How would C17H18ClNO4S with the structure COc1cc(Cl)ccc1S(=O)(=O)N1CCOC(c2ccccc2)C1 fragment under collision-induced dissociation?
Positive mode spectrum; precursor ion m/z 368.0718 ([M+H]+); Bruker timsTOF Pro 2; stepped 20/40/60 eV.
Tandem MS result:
**dominant [over 30%]** 132.081 [C9H10N+] 146.097 [C10H12N+] 163.100 [C10H13NO+]
**intermediate [5 to 30%]** 77.040 [C6H5+] 91.055 [C7H7+] 105.070 [C8H9+] 111.000 [C6H4Cl+] 117.063 130.066 [C9H8N+] 204.973 [C7H6ClO3S+] 248.015 [C9H11ClNO3S+] 368.072 [C17H19ClNO4S+]
CCS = 181.5
